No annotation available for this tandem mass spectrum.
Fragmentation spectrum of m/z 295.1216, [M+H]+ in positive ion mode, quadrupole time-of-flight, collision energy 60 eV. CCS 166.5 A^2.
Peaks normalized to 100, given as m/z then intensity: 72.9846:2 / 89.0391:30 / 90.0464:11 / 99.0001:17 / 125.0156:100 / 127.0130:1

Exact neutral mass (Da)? 294.1135. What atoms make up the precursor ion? C15H20ClN2O2+. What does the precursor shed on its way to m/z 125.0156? C8H14N2O2. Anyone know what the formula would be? C15H19ClN2O2. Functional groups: alcohol; benzene ring; pyrazole; aryl chloride. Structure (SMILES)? Cc1cc(C)n(CC(O)COCc2ccc(Cl)cc2)n1.
